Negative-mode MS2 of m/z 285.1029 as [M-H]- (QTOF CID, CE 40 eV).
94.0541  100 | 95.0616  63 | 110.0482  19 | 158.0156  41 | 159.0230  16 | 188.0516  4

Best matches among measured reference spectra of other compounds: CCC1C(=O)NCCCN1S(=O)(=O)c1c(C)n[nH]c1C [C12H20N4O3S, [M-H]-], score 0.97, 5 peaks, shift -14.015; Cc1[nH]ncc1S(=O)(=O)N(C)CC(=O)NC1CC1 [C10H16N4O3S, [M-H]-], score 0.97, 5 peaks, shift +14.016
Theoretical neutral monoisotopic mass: 286.1100
Formulas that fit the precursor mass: C11H18N4O3S (+0.8 ppm), C8H19FN4O4S (-3.2 ppm), C16H15FN2O2 (-5.5 ppm), C10H21Cl2FN4 (-8.9 ppm); 34 CHNOPSFCl formulas within 10 ppm
From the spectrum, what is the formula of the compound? C11H18N4O3S
How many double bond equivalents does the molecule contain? 5
Substructure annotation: amide; sulfonamide; pyrazole
Connectivity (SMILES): Cc1n[nH]c(C)c1S(=O)(=O)N(C)CC(=O)NC1CC1
